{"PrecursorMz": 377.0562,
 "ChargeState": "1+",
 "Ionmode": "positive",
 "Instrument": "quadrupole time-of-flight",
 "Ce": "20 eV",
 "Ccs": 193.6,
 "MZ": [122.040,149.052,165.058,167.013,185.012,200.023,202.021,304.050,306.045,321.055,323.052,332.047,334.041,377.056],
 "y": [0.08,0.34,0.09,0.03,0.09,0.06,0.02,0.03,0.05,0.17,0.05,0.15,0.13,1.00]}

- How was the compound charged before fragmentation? [M+H]+
- Possible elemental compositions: C15H10ClFN6O3 (+0.6 ppm), C15H12N4O6S (+3.1 ppm), C8H14F5N2O7P (+8.1 ppm); 190 CHNOPSFCl formulas within 10 ppm
- What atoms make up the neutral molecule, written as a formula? C15H10ClFN6O3
- Label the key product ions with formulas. 165.058 C7H6FN4+
- Identify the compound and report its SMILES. O=C(Cn1nnc(-c2ccc(F)cc2)n1)Nc1ccc([N+](=O)[O-])cc1Cl
